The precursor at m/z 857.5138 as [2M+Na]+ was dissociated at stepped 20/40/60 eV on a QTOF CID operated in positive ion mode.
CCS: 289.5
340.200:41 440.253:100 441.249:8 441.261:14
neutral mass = 417.2628
formula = C23H35N3O4
smiles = C(=O)(OC(C)(C)C)N1CCCC(C(=O)N(C)Cc2ccccc2N2CCOCC2)C1
